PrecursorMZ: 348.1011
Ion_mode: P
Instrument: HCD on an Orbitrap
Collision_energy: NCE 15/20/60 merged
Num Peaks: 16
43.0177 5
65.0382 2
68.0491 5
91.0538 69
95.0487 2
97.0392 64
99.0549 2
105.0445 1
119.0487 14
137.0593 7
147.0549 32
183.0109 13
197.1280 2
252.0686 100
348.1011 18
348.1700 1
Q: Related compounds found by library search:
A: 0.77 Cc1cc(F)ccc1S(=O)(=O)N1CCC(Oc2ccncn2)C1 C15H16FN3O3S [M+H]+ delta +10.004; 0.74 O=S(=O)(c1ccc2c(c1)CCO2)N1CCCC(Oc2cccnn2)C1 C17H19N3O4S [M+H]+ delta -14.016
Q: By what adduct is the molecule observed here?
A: [M+H]+
Q: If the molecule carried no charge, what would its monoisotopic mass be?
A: 347.0940
Q: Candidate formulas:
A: C14H19F2N3OS2 (+0.2 ppm), C16H17N3O4S (-0.4 ppm), C11H15ClF5N5 (+0.6 ppm); 43 CHNOPSFCl formulas within 5 ppm
Q: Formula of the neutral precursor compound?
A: C16H17N3O4S
Q: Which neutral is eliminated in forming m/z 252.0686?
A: C4H4N2O
Q: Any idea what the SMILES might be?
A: CC(=O)c1ccc(S(=O)(=O)N2CCC(Oc3ncccn3)C2)cc1
